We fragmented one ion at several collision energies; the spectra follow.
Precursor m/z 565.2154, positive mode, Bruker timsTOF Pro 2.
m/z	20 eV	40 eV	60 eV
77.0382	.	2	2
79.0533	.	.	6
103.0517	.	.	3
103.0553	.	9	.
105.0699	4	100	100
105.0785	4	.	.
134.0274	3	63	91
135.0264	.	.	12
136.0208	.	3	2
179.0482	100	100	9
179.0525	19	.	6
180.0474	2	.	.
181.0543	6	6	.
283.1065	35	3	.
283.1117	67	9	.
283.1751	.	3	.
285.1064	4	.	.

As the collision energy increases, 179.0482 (C5H11N2O3S+) gives way to 105.0699 (C8H9+) as the dominant ion.
Identify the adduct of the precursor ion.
[2M+H]+
Fragment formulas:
179.0482 C5H11N2O3S+, 134.0274 C4H8NO2S+, 105.0699 C8H9+
Q: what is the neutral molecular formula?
C13H18N2O3S
What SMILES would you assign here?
N(C(=O)CN1CCCS1(=O)=O)C(C)c1ccccc1
